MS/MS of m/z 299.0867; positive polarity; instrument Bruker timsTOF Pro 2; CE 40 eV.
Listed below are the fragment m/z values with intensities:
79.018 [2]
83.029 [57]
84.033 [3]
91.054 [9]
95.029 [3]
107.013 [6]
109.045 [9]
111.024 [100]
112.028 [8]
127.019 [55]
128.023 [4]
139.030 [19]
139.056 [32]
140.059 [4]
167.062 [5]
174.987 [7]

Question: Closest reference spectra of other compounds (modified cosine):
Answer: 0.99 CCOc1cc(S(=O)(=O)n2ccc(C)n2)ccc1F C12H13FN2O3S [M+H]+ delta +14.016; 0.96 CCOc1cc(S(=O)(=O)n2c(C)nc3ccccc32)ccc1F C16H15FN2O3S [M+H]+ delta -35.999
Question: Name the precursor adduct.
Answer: [M+H]+
Question: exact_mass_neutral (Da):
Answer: 298.0787
Question: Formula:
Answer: C13H15FN2O3S
Question: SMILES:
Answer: CCOc1cc(S(=O)(=O)n2nc(C)cc2C)ccc1F
